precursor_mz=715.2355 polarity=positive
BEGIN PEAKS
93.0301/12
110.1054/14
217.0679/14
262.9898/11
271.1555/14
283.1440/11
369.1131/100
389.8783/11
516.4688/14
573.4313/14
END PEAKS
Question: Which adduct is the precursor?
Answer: [2M+Na]+
Question: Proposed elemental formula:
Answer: C17H16F2N4O2
Question: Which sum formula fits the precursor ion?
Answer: C34H32F4N8NaO4+
Question: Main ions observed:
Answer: 369.1131 C17H16F2N4NaO2+
Question: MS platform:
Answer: Bruker timsTOF Pro 2
Question: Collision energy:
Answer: 20/40/60 eV combined
Question: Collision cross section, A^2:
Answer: 284.6
